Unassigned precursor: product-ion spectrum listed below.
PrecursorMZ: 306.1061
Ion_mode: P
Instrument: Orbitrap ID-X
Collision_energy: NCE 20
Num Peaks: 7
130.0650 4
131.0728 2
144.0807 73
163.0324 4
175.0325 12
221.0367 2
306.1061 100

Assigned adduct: [M+H]+. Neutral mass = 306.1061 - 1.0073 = 305.0988 Da.
Elemental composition C18H15N3S (+0.5 ppm, RDBE 13), picked from 21 formulas within 5 ppm.
Breaking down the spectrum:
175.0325 C9H7N2S+, loss of C9H9N
163.0324 C8H7N2S+, loss of C10H9N
144.0807 C10H10N+, loss of C8H6N2S
130.0650 C9H8N+, loss of C9H8N2S
Fragment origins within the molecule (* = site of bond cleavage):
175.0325 *Cc1nnc(-c2ccccc2)s1
163.0324 *c1nnc(-c2ccccc2)s1
144.0807 *Cn1c(C)cc2ccccc21
130.0650 *n1c(C)cc2ccccc21
Taken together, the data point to Cc1cc2ccccc2n1Cc1nnc(-c2ccccc2)s1 (C18H15N3S).
